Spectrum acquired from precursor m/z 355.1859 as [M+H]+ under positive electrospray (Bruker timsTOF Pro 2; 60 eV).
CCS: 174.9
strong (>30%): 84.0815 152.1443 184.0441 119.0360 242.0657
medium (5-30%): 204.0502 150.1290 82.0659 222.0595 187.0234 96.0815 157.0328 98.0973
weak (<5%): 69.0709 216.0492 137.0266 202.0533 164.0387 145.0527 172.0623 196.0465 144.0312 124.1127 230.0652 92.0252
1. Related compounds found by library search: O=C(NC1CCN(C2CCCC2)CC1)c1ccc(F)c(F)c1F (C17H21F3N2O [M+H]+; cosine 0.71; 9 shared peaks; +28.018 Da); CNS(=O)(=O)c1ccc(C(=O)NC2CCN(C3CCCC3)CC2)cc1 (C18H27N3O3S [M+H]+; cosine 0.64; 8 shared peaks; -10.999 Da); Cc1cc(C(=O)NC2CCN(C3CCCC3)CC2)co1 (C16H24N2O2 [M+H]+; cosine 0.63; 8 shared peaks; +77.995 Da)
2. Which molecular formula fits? C16H21F3N6
3. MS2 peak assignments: 242.0657 C9H7F3N5+, 184.0441 C6H4F2N5+, 152.1443 C10H18N+, 119.0360 C5H3N4+, 84.0815 C5H10N+
4. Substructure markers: 84.0815 = tetrahydropyridinium (piperidine type)
5. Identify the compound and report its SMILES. FC(F)(F)c1nc(NC2CCN(C3CCCC3)CC2)c2nc[nH]c2n1
